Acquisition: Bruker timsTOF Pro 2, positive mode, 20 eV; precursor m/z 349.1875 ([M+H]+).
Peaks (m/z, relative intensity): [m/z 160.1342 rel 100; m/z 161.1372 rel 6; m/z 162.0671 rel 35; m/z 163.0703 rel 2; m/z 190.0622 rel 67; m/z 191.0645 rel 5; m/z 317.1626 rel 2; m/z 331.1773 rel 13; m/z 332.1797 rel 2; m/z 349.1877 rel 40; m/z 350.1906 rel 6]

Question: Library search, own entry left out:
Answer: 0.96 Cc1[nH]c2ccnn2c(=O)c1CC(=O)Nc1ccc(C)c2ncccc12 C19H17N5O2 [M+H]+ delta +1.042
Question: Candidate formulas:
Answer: C17H30ClFN2S (0.0 ppm), C17H24N4O4 (+1.3 ppm), C18H20N8 (-2.5 ppm), C14H28ClF3N2O2 (+3.1 ppm); 38 CHNOPSFCl formulas within 10 ppm
Question: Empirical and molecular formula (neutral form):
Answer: C17H24N4O4
Question: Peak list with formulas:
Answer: 190.0622 C9H8N3O2+; 162.0671 C8H8N3O+; 160.1342 C8H18NO2+
Question: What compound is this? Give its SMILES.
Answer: Cc1[nH]c2ccnn2c(=O)c1CC(=O)N1CC(COC)OC(C)(C)C1
